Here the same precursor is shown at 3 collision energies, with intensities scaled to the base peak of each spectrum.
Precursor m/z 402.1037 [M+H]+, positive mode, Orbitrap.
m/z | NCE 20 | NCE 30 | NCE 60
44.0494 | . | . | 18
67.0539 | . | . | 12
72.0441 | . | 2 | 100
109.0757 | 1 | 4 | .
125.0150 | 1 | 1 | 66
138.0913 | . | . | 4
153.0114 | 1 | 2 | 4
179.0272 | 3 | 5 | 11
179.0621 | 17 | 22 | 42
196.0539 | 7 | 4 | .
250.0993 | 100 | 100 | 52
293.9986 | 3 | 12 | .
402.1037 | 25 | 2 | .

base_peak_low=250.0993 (C14H17ClNO+); base_peak_high=72.0441 (C3H6NO+)
Which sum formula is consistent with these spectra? C20H20ClN3O2S. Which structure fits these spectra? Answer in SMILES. O=C(NCCn1cnc2ccsc2c1=O)C1(c2ccc(Cl)cc2)CCCC1.
